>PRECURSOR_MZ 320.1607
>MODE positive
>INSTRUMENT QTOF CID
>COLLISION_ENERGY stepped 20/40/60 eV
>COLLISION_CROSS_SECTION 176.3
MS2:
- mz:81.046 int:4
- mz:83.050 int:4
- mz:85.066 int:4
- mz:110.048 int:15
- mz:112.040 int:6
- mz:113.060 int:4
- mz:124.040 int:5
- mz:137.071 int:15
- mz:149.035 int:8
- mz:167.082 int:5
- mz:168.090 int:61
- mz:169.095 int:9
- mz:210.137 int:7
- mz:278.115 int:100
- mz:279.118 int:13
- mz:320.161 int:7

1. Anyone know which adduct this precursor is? [M+H]+
2. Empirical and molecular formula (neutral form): C16H21N3O4
3. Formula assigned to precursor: C16H22N3O4+
4. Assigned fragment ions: 278.115 C13H16N3O4+; 168.090 C8H12N2O2+; 149.035 C7H5N2O2+; 137.071 C7H9N2O+; 110.048 C5H6N2O+
5. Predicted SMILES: CC(C)Oc1ncccc1OCc1nnc(C2CCCOC2)o1
